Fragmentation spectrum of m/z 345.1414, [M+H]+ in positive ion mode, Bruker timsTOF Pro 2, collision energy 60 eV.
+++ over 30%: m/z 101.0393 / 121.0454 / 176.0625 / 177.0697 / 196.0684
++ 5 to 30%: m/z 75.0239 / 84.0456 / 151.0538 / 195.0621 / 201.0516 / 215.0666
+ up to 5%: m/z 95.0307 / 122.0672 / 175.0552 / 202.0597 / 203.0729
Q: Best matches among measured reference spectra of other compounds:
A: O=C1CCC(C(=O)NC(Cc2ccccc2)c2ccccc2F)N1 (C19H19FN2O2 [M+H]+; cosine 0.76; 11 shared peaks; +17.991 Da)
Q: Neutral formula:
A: C19H18F2N2O2
Q: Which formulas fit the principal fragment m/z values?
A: 176.0625 C14H8+, 121.0454 C8H6F+, 84.0456 C4H6NO+
Q: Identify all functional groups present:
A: amide; lactam; benzene ring; aryl fluoride
Q: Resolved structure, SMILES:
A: O=C1CCC(C(=O)NC(Cc2cccc(F)c2)c2cccc(F)c2)N1
Q: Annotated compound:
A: N-[1,2-bis(3-fluorophenyl)ethyl]-5-oxopyrrolidine-2-carboxamide
